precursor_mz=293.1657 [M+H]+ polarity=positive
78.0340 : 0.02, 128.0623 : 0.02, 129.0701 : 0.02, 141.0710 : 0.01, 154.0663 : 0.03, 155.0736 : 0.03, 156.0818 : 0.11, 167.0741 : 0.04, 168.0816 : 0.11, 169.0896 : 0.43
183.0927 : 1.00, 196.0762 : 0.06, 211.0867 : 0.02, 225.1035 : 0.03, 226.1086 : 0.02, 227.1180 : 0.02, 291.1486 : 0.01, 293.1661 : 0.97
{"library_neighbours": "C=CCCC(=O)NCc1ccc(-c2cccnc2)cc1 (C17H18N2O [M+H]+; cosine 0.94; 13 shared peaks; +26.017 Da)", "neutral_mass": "292.1576", "candidate_formulas": "C19H20N2O (+2.9 ppm), C9H21FN8S (-3.3 ppm), C15H26ClFO2 (-7.2 ppm); 15 CHNOPSFCl formulas within 10 ppm", "formula": "C19H20N2O", "smiles": "O=C(CC1C=CCC1)NCc1ccc(-c2cccnc2)cc1", "name": "2-(cyclopent-2-en-1-yl)-N-{[4-(pyridin-3-yl)phenyl]methyl}acetamide", "instrument": "Bruker timsTOF Pro 2", "collision_energy": "20/40/60 eV combined", "ccs": "185.1"}
